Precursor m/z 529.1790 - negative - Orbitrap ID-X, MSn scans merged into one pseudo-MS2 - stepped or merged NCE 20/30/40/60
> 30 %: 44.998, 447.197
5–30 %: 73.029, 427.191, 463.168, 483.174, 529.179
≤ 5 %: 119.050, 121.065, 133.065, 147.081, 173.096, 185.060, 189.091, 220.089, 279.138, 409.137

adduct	[M+HCOO]-
candidate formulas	C21H35ClFO7P (+3.1 ppm), C19H31F3N4O3S2 (+3.8 ppm), C25H31ClF2O5 (-4.2 ppm), C23H34Cl2N4OS (-4.6 ppm); 162 CHNOPSFCl formulas within 5 ppm
formula	C25H31ClF2O5
class	Steroids and steroid derivatives / Pregnane steroids
smiles	CCC(=O)OC1(C(=O)CCl)C(C)CC2C3CC(F)C4=CC(=O)C=CC4(C)C3(F)C(O)CC21C
name	Halobetasol propionate
